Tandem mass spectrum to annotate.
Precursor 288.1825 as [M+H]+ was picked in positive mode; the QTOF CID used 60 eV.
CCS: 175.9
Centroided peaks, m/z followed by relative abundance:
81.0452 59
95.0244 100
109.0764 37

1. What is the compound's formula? C15H21N5O
2. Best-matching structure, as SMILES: CCn1ccnc1CNC(=O)c1ccnn1C1CCCC1
